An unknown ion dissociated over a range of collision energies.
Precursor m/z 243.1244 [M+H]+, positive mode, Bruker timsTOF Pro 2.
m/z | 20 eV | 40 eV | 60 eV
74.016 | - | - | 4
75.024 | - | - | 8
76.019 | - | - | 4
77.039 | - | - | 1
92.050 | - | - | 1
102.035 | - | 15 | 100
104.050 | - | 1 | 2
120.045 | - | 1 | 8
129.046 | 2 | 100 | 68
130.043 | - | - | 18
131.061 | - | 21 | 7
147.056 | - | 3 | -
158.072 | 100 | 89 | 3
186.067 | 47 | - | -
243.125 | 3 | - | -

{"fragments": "186.067 C10H8N3O+; 158.072 C9H8N3+; 131.061 C8H7N2+; 129.046 C8H5N2+", "formula": "C13H14N4O", "smiles": "O=C(CNc1cnc2ccccc2n1)NC1CC1"}
